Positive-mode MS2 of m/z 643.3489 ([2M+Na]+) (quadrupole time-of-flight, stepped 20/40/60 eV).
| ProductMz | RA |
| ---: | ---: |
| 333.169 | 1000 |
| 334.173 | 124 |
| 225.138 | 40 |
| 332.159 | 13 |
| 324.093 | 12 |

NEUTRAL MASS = 310.1794
FORMULA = C18H22N4O
GROUPS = amide, aniline nitrogen, benzene ring, pyrrolidine, pyrazole
SMILES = O=C(Cc1ccn[nH]1)N1CCCC1CN1CCc2ccccc21
